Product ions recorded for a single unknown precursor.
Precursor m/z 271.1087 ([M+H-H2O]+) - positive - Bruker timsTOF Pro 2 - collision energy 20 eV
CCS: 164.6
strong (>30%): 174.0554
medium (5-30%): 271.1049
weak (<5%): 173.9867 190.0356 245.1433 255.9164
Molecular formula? C15H16N2O4
Proposed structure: COc1ccc2[nH]c(C(=O)NC3CC(C(=O)O)C3)cc2c1
